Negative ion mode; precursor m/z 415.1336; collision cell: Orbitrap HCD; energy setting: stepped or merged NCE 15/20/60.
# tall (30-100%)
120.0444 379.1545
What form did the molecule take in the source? [M+Cl]-
Computed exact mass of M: 380.1637
Which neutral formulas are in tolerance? C15H28F4O4S (-0.6 ppm), C24H20N4O (+1.3 ppm), C18H27F3O3S (+2.4 ppm), C22H25N2O2P (-3.1 ppm), C15H27Cl2FN6 (-4.3 ppm); 47 CHNOPSFCl formulas within 5 ppm
From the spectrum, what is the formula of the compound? C24H20N4O
SMILES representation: O=C(NC(Cc1c[nH]c2ccccc12)c1nc2ccccc2[nH]1)c1ccccc1
